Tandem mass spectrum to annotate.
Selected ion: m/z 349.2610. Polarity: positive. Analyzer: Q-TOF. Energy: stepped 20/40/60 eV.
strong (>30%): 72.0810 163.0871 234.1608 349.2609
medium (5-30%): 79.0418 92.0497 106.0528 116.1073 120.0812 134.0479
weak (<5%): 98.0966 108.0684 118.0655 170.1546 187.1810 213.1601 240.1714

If [M+H]+ is correct, the neutral compound is 349.2610 - 1.0073 = 348.2537 Da.
Formula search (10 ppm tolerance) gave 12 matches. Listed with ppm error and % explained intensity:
C19H32N4O2 +3.4 ppm, 100%
C14H33ClN8 +5.9 ppm, 42%
C12H29FN10O +7.9 ppm, 59%
C24H32N2 -8.1 ppm, 31%
Highest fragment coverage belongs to C19H32N4O2, which deviates by +3.4 ppm and has RDBE 6.
Peak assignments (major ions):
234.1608 C13H20N3O+, loss of C6H13NO
163.0871 C9H11N2O+, loss of C10H22N2O
134.0479 C7H6N2O+, loss of C12H27N2O
120.0812 C8H10N+, loss of C11H23N3O2
72.0810 C4H10N+, loss of C15H23N3O2
Interpreted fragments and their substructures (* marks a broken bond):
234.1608 *C(C)(C)CNC(=O)NC(CC)c1ccncc1
163.0871 *C(=O)NC(CC)c1ccncc1
134.0479 *C(=O)NC(*)c1ccncc1
120.0812 *C(CC)c1ccncc1
Record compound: 3-[2-(2,6-dimethylmorpholin-4-yl)-2-methylpropyl]-1-[1-(pyridin-4-yl)propyl]urea [C19H32N4O2] CCC(NC(=O)NCC(C)(C)N1CC(C)OC(C)C1)c1ccncc1
